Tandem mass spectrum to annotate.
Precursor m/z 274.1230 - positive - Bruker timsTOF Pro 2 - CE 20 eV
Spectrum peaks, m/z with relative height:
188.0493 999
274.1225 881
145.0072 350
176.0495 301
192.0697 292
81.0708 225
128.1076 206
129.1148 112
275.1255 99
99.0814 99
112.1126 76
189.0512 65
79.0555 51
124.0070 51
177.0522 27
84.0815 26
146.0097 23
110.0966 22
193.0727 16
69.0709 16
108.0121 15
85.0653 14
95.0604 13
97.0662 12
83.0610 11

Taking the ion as [M+H]+, the neutral mass is 274.1230 - 1.0073 = 273.1157 Da.
Considering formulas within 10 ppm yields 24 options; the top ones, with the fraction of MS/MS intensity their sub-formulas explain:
C11H16F5NO +1.9 ppm, 81%
C9H13F2N7O +2.8 ppm, 82%
C11H19N3O3S +3.7 ppm, 93%
In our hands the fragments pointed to C11H19N3O3S: +3.7 ppm, RDBE 4.
Observed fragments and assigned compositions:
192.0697 C7H14NO3S+, loss of C4H6N2
188.0493 C6H10N3O2S+, loss of C5H10O
176.0495 C5H10N3O2S+, loss of C6H10O
145.0072 C4H5N2O2S+, loss of C7H15NO
81.0708 C6H9+, loss of C5H11N3O3S
Product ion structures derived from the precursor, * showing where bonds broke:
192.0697 *S(=O)(=O)N(C)CC1CCCOC1
188.0493 *CN(C)S(=O)(=O)c1ccnn1C
176.0495 *N(C)S(=O)(=O)c1ccnn1C
145.0072 *S(=O)(=O)c1ccnn1C
Note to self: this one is CN(CC1CCCOC1)S(=O)(=O)c1ccnn1C, C11H19N3O3S.
